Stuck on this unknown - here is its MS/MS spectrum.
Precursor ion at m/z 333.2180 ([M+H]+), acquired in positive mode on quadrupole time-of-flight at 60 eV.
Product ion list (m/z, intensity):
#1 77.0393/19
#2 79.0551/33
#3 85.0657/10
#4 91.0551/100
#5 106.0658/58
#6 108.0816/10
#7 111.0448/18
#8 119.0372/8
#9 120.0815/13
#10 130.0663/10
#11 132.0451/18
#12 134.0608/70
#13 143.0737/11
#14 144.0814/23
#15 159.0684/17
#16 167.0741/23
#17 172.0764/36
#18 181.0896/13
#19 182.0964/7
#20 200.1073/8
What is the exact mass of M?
332.2100
The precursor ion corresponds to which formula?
C19H29N2O3+
Going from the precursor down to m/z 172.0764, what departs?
C8H19NO2
Identify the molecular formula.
C19H28N2O3
Compound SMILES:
O=C(Nc1cccc(CN2CCC(CO)CC2)c1)C1CCCOC1
